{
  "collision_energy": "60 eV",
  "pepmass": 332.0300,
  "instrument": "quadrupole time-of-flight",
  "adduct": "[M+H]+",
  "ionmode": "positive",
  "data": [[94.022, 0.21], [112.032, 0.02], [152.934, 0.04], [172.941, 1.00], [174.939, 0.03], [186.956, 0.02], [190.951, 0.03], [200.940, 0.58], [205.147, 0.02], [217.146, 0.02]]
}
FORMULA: C13H15BrFNO3
PRECURSOR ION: C13H16BrFNO3+
FRAGMENTS: 172.941 C6H3BrF+; 152.934 C6H2Br+; 94.022 C6H3F+
SMILES: COC1CC(CO)N(C(=O)c2ccc(F)c(Br)c2)C1
